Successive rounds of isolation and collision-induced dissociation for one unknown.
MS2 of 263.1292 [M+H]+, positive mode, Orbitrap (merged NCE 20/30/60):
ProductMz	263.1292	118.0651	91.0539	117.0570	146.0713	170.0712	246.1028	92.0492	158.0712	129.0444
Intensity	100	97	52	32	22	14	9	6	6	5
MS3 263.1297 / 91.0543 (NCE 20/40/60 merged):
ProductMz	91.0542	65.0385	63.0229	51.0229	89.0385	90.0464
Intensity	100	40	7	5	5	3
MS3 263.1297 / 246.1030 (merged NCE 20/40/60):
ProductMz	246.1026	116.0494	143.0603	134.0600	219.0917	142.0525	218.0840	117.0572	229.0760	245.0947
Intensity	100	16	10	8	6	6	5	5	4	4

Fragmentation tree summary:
C16H15N4+, minus C9H8N4 gives C7H7+
C16H15N4+, minus H3N gives C16H12N3+
formula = C16H14N4
smiles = c1cncc(C2CC2Nc2ncnc3ccccc23)c1
